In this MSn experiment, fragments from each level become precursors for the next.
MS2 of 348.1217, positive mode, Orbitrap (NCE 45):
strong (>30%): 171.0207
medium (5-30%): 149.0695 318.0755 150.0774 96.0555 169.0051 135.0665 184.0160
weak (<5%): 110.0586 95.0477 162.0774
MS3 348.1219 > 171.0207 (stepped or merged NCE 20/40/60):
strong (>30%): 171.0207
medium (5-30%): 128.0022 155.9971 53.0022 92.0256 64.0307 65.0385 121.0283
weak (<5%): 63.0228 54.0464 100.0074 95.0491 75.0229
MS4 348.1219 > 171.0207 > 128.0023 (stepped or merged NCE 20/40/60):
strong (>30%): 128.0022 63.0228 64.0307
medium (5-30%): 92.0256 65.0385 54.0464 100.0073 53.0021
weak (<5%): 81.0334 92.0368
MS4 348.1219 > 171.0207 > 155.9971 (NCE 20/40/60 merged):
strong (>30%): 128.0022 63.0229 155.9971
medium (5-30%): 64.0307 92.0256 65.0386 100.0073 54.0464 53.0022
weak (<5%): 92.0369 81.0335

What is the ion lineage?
C16H19ClN5O2+ -(C8H11N5)-> C8H8ClO2+ -(C2H3O)-> C6H5ClO+
C16H19ClN5O2+ -(C8H11N5)-> C8H8ClO2+ -(CH3)-> C7H5ClO2+
Precursor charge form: [M+H]+
Formula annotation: C16H18ClN5O2
Structure, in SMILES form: CCOc1c(Cl)cc(CNc2ccc3nc(C)nn3n2)cc1OC
